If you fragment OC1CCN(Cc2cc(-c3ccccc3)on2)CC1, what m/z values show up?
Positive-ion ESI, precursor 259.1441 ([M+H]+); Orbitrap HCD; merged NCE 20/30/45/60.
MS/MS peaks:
abundant, >30%	44.049 / 114.091 / 259.145
less abundant, 5-30%	96.080 / 205.077 / 241.134
